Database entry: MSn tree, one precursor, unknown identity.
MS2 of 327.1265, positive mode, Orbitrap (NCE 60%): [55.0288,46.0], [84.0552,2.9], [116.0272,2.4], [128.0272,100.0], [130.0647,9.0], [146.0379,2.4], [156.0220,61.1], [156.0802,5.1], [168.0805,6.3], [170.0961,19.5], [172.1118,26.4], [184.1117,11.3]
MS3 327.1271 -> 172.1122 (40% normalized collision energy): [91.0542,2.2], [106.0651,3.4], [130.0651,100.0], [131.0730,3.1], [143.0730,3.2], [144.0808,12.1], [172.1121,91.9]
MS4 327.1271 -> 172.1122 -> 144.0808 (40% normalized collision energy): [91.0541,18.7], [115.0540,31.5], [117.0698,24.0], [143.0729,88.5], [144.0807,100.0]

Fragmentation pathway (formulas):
C17H19N4OS+ -(C5H5N3OS)-> C12H14N+ -(C2H4)-> C10H10N+
Q: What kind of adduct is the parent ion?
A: [M+H]+
Q: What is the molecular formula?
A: C17H18N4OS
Q: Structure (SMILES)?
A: Cn1cnnc1SCC(=O)n1c2c(c3ccccc31)CCCC2
